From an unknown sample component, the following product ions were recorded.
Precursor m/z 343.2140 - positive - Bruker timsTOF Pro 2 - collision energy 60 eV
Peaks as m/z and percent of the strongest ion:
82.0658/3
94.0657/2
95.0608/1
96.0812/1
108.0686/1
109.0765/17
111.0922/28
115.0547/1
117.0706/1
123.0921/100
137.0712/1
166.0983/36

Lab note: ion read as [M+H]+, so M = 343.2140 - 1.0073 = 342.2067 Da.
Of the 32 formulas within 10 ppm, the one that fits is C19H26N4O2 (+3.4 ppm, RDBE 9).
Key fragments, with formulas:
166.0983 C8H12N3O+, loss of C11H15NO
123.0921 C7H11N2+, loss of C12H16N2O2
111.0922 C6H11N2+, loss of C13H16N2O2
109.0765 C6H9N2+, loss of C13H18N2O2
Annotation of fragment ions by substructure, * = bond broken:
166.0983 *C(=O)NCc1c(C)nn(C)c1C
123.0921 *Cc1c(C)nn(C)c1C
111.0922 *c1c(C)nn(C)c1C
109.0765 *c1c(C)nn(C)c1C
Pretty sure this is 2-methyl-2-phenyl-N-[(1,3,5-trimethyl-1H-pyrazol-4-yl)methyl]morpholine-4-carboxamide, C19H26N4O2, SMILES Cc1nn(C)c(C)c1CNC(=O)N1CCOC(C)(c2ccccc2)C1.
